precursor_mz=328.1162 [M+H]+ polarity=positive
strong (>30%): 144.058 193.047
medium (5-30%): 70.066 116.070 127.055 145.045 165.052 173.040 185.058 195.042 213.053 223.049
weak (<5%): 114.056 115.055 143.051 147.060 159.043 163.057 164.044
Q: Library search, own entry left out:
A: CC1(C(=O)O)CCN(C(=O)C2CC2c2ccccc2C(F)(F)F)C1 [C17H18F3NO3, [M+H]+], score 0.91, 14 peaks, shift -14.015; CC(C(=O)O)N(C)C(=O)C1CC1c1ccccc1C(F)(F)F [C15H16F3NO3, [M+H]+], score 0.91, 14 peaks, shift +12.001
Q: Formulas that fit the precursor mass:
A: C16H16F3NO3 (+2.1 ppm), C9H19F2N7S2 (-6.8 ppm), C14H16ClF2N5 (+8.2 ppm); 54 CHNOPSFCl formulas within 10 ppm
Q: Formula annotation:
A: C16H16F3NO3
Q: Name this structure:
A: 1-{2-[2-(trifluoromethyl)phenyl]cyclopropanecarbonyl}pyrrolidine-2-carboxylic acid
Q: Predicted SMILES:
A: O=C(O)C1CCCN1C(=O)C1CC1c1ccccc1C(F)(F)F
Q: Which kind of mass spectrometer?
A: Bruker timsTOF Pro 2
Q: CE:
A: 40 eV
Q: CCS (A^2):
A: 166.3
